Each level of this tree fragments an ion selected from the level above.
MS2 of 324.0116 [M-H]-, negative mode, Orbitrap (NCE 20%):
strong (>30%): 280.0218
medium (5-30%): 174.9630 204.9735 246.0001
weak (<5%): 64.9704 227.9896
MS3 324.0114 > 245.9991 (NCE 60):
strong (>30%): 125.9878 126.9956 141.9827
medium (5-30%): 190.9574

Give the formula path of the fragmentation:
C11H12ClFNO5S- -(C2H3FO2)-> C9H9ClNO3S-
{"formula": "C11H13ClFNO5S", "name": "5-chloro-3-[(3-fluoropropyl)sulfamoyl]-2-methoxybenzoic acid", "smiles": "c1(OC)c(C(=O)O)cc(Cl)cc1S(=O)(=O)NCCCF"}
